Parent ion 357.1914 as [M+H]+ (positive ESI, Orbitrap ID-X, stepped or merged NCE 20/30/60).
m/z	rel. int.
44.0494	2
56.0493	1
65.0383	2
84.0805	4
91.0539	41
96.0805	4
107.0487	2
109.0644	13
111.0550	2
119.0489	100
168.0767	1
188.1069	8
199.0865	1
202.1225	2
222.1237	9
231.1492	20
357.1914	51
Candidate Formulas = C14H24F4N4O2 (+1.6 ppm), C19H24N4O3 (-2.0 ppm), C14H27F3N4OS (-4.6 ppm); 27 CHNOPSFCl formulas within 5 ppm
Formula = C19H24N4O3
Diagnostic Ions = 84.0805 = tetrahydropyridinium (piperidine type)
Rdbe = 10
Groups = amide; tertiary amine; benzene ring; piperidine
Smiles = Cc1cc(NC(=O)CN2CCC(NC(=O)c3ccccc3C)CC2)no1
